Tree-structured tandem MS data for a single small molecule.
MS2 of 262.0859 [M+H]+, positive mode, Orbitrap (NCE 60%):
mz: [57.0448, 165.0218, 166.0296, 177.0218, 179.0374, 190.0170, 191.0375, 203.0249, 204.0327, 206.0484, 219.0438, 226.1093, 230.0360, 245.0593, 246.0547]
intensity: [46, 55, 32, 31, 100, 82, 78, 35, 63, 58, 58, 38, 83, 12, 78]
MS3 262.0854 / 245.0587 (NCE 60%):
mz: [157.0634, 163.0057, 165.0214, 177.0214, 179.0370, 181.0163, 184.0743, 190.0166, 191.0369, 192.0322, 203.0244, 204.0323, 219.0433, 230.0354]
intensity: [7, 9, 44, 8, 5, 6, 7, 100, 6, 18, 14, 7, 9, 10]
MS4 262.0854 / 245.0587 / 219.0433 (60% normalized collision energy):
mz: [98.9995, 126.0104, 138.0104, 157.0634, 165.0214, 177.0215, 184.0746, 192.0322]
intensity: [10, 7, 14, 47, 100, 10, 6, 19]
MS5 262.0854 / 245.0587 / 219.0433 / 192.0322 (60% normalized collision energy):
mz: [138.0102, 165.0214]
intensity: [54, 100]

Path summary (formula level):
C12H13ClN5+, minus H3N gives C12H10ClN4+, minus C2H2 gives C10H8ClN4+, minus CHN gives C9H7ClN3+
formula: C12H12ClN5
smiles: Cn1ncc(-c2nc3cc(Cl)ccc3n2C)c1N
name: 4-(5-chloro-1-methyl-1H-1,3-benzodiazol-2-yl)-1-methyl-1H-pyrazol-5-amine
